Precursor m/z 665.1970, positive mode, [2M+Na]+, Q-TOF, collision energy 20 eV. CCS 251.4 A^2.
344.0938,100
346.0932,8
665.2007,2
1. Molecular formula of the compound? C16H19NO4S
2. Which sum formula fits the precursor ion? C32H38N2NaO8S2+
3. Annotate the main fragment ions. 344.0938 C16H19NNaO4S+
